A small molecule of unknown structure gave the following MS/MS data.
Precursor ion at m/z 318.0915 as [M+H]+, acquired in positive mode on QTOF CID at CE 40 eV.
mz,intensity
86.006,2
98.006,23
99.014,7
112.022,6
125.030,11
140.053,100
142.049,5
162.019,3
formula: C15H15N3O3S
smiles: CCC(C)(NC(=O)c1cc(-c2ccco2)on1)c1nccs1
